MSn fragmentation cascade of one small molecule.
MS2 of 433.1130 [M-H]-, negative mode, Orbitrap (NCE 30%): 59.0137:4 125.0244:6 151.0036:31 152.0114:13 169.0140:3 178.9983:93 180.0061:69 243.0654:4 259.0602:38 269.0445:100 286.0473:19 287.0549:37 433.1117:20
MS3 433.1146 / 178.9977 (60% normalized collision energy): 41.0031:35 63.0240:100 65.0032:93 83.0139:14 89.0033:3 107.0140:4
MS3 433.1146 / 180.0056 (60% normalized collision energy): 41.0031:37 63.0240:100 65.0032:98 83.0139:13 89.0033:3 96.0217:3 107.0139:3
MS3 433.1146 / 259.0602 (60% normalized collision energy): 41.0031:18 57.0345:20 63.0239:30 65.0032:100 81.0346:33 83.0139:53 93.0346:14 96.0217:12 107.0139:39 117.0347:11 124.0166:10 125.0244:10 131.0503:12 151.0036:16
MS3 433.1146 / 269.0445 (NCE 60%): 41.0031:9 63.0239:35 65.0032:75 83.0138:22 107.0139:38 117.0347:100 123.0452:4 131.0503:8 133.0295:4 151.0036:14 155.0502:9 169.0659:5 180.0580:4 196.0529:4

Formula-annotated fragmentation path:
C21H21O10-, minus C13H18O5 gives C8H3O5-
C21H21O10-, minus C13H17O5 gives C8H4O5-
C21H21O10-, minus C7H10O5 gives C14H11O5-
C21H21O10-, minus C6H12O5 gives C15H9O5-
FORMULA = C21H22O10
NP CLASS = Shikimates and Phenylpropanoids; Flavonoids; Dihydroflavonols
SMILES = CC1OC(OC2C(=O)c3c(O)cc(O)cc3OC2c2ccc(O)cc2)C(O)C(O)C1O
NAME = Engeletin
REPORTED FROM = Vitis vinifera, Smilax glabra, Smilax china, Engelhardia roxburghiana and others
